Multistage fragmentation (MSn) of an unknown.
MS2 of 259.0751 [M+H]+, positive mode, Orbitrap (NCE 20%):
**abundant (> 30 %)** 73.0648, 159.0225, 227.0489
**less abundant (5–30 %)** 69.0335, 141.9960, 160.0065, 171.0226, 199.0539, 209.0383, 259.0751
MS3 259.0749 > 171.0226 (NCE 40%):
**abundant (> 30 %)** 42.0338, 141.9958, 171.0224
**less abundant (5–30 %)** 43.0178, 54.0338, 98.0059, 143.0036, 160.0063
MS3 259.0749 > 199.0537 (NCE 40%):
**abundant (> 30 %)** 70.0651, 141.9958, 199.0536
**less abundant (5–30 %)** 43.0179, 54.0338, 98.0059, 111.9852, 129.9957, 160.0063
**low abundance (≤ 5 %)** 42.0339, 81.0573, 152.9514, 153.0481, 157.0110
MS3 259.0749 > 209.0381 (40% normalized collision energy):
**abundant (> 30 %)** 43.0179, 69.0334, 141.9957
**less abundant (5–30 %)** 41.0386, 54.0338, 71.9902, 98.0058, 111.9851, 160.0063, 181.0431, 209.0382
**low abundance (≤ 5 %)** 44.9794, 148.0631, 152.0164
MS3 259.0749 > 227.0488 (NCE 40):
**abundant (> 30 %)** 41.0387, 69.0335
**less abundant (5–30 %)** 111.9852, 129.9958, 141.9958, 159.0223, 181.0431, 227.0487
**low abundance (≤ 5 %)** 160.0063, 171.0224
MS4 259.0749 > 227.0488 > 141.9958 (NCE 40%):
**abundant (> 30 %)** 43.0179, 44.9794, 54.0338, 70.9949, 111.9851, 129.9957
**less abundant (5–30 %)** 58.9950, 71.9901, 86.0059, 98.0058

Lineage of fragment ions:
C10H15N2O4S+ -(C4H8O2)-> C6H7N2O2S+
C10H15N2O4S+ -(C2H4O2)-> C8H11N2O2S+
C10H15N2O4S+ -(CH6O2)-> C9H9N2O2S+
C10H15N2O4S+ -(CH4O)-> C9H11N2O3S+ -(C4H7NO)-> C5H4NO2S+
Write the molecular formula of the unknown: C10H14N2O4S
Elucidated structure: O=C(NCc1nc(C(=O)O)cs1)C(C)(C)OC
